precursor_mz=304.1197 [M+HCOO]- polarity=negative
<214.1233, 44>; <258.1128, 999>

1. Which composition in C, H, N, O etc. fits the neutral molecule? C15H17NO3
2. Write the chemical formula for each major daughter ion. 258.1128 C15H16NO3-, 214.1233 C14H16NO-
3. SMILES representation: Cc1ccc(NC(=O)C2C3CCCC32)cc1C(=O)O
4. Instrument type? Orbitrap ID-X
5. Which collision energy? 15% (normalized)
